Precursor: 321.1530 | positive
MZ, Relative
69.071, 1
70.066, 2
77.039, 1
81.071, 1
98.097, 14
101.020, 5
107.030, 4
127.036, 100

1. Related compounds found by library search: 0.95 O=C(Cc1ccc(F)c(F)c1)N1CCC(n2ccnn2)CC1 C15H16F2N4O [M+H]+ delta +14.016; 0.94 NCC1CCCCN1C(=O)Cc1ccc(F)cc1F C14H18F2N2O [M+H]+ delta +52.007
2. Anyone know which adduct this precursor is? [M+H]+
3. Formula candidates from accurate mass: C16H18F2N4O (+2.7 ppm), C10H20F4N4O3 (-4.5 ppm), C10H21ClN8O2 (-5.9 ppm), C12H24ClF3N2O2 (-6.6 ppm), C15H28O3S2 (-7.1 ppm); 34 CHNOPSFCl formulas within 10 ppm
4. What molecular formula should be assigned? C16H18F2N4O
5. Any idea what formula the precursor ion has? C16H19F2N4O+
6. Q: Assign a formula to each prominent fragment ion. 127.036 C7H5F2+; 98.097 C6H12N+
7. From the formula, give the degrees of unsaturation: 9
8. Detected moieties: amide; benzene ring; piperidine; aryl fluoride
9. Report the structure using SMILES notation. O=C(Cc1c(F)cccc1F)N1CCCC(Cn2cncn2)C1
10. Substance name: 2-(2,6-difluorophenyl)-1-{3-[(1H-1,2,4-triazol-1-yl)methyl]piperidin-1-yl}ethan-1-one
11. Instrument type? Bruker timsTOF Pro 2
12. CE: 60 eV
13. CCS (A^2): 169.2
